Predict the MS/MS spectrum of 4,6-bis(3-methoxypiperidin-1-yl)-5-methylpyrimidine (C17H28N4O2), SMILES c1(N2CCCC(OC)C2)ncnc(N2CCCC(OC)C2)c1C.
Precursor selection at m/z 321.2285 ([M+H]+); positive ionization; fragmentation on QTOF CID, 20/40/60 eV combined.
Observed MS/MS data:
(147.086, 3), (175.100, 2), (177.115, 3), (179.119, 2), (201.114, 3), (203.130, 3), (229.146, 9), (235.156, 4), (257.177, 4), (261.172, 29), (289.203, 30), (321.229, 100)
